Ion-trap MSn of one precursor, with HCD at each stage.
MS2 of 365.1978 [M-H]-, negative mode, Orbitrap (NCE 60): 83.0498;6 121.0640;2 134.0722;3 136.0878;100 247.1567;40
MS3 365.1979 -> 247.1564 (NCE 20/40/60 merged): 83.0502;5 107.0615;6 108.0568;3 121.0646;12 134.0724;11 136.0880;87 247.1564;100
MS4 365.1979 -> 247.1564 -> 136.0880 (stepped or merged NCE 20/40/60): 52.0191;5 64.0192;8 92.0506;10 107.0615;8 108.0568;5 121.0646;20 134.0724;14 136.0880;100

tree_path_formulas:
C21H25N4O2- -(C8H6O)-> C13H19N4O- -(C6H9NO)-> C7H10N3-
1. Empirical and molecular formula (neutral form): C21H26N4O2
2. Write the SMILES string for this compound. c1ccc(CC(=O)N2CCCC(C(=O)Nc3c4c(nn3C)CCC4)C2)cc1
